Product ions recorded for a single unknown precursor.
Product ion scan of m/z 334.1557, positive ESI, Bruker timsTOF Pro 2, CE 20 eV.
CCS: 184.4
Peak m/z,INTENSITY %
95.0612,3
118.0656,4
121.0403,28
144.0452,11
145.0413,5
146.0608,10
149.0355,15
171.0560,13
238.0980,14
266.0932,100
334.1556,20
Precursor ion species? [M+H]+. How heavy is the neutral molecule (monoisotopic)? 333.1477. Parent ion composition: C20H20N3O2+. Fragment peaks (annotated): 266.0932 C15H12N3O2+; 238.0980 C14H12N3O+; 171.0560 C10H7N2O+; 146.0608 C9H8NO+; 145.0413 C8H5N2O+; 144.0452 C9H6NO+; 121.0403 C6H5N2O+; 118.0656 C8H8N+. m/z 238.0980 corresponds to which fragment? C14H12N3O+. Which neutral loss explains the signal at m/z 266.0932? C5H8. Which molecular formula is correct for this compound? C20H19N3O2. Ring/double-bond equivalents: 13. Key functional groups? amide, benzene ring, pyridine. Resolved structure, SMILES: O=C(c1cc(-c2ccccc2)no1)N(c1ccccn1)C1CCCC1.
